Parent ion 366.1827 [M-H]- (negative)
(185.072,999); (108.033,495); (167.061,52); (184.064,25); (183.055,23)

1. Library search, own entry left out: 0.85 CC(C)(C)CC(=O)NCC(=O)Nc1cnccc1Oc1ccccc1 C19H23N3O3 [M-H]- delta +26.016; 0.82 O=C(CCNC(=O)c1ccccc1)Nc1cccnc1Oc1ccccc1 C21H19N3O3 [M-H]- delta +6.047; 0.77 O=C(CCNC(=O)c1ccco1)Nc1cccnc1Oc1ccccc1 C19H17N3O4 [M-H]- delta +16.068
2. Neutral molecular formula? C21H25N3O3
3. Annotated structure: CC(=O)N1CCC(CCC(=O)Nc2cnccc2Oc2ccccc2)CC1
4. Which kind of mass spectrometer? Bruker timsTOF Pro 2
5. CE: 60 eV
6. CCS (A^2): 193.0
